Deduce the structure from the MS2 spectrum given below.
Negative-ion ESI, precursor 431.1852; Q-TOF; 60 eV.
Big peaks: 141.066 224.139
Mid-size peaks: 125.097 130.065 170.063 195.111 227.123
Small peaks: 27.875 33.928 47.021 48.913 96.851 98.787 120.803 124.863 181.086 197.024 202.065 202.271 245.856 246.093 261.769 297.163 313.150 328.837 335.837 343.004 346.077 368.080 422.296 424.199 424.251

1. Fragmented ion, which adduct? [M+Cl]-
2. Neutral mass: 396.2161
3. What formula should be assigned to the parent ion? C22H28ClN4O3-
4. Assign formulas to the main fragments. 224.139 C11H18N3O2-; 170.063 C11H8NO-; 141.066 C6H9N2O2-; 130.065 C9H8N-
5. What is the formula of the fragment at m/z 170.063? C11H8NO-
6. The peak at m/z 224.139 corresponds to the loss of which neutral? C11H10ClNO
7. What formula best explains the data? C22H28N4O3
8. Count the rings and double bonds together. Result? 11
9. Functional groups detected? amide, lactam, benzene ring, indole
10. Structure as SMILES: O=C(NCCN(C(=O)Cn1cc(C)c2ccccc21)C1CC1)C1CCC(=O)N1C
